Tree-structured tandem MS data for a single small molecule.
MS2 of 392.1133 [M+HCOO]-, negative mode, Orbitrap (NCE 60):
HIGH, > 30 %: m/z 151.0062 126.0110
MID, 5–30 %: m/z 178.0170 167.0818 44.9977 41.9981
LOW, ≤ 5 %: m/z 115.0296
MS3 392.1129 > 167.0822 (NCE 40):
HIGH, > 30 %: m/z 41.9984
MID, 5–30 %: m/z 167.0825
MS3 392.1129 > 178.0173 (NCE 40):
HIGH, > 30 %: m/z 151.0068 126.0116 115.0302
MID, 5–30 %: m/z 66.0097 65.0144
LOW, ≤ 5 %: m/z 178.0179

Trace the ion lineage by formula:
C17H19ClN5O4- -(C9H8ClN3O2)-> C8H11N2O2-
C17H19ClN5O4- -(C9H14N2O4)-> C8H5ClN3-
Formula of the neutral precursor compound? C16H18ClN5O2
Proposed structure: NC(=O)C1(NC(=O)c2cnn(-c3ccc(Cl)cc3)n2)CCCCC1
